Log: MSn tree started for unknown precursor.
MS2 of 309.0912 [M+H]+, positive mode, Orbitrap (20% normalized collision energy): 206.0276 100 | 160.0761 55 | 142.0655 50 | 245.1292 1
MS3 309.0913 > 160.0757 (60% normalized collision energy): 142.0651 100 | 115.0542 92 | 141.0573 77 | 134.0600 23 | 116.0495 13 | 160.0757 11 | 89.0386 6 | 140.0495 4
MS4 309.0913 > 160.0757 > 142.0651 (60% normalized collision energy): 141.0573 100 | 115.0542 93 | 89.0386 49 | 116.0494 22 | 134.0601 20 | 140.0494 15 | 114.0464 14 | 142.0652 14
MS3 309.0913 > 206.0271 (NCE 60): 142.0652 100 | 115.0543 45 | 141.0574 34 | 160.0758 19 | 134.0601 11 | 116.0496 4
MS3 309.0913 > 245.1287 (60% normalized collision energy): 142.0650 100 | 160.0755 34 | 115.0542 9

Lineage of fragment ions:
C14H17N2O4S+ -(C4H9NO2)-> C10H8NO2S+
Empirical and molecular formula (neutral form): C14H16N2O4S. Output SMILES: CC(C(=O)O)N(C)S(=O)(=O)Cc1cccc2cccnc12.
